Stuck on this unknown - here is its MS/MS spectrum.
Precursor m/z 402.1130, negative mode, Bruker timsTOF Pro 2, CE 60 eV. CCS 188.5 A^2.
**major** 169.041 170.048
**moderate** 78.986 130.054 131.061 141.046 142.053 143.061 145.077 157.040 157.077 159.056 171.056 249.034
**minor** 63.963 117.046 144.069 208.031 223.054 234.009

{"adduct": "[M-H]-", "formula": "C19H21N3O5S", "smiles": "CS(=O)(=O)Cc1nc2ccccc2n1CC(=O)N1CCOCC1c1ccco1", "name": "1-[3-(furan-2-yl)morpholin-4-yl]-2-[2-(methanesulfonylmethyl)-1H-1,3-benzodiazol-1-yl]ethan-1-one"}
